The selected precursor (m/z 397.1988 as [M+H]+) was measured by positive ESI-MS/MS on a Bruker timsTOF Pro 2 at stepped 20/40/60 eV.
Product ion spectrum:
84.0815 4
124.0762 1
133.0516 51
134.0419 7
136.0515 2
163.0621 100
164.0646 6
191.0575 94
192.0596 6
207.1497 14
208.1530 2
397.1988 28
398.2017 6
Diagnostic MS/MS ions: 84.0815 = tetrahydropyridinium (piperidine type). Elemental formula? C20H24N6O3. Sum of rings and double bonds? 12. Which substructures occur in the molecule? amide; methoxy; aniline nitrogen; benzene ring; piperidine; pyrazole; pyrimidine. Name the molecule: 5-(2-{4-[(3-methoxyphenyl)amino]piperidin-1-yl}-2-oxoethyl)-1-methyl-1H,4H,5H-pyrazolo[3,4-d]pyrimidin-4-one. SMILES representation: c12ncn(CC(=O)N3CCC(Nc4cccc(OC)c4)CC3)c(=O)c1cnn2C.
